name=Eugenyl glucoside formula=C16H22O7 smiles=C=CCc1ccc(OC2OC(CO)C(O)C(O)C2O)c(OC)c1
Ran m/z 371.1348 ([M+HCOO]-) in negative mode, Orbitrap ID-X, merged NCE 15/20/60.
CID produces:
Large [over 30%]: 44.9978 [CHO2-]
Medium [5 to 30%]: 148.0527 [C9H8O2-]
Small [up to 5%]: 119.0500 [C8H7O-]	145.0292 [C9H5O2-]	161.0451 [C6H9O5-]	163.0763 [C10H11O2-]	235.0603 [C12H11O5-]	265.0704 [C13H13O6-]	325.0906	371.1326
